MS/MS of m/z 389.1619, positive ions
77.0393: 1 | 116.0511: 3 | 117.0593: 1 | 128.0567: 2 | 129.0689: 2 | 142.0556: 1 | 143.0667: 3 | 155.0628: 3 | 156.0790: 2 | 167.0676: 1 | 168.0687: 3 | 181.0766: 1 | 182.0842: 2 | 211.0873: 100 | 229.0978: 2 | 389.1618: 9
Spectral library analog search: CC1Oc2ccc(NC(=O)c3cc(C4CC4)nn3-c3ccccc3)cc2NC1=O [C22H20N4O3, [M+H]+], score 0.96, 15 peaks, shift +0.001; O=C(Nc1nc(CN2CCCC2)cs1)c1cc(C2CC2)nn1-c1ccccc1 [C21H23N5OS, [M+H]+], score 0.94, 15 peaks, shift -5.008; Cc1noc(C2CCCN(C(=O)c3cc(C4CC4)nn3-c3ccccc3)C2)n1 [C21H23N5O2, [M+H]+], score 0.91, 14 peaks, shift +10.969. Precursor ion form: [M+H]+. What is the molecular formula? C22H20N4O3. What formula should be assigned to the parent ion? C22H21N4O3+. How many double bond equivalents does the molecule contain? 15. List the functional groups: amide; benzene ring; pyrazole. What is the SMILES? NC(=O)C1CN(C(=O)c2cc(C3CC3)nn2-c2ccccc2)c2ccccc2O1. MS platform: Bruker timsTOF Pro 2. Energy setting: stepped 20/40/60 eV. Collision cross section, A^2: 193.2.
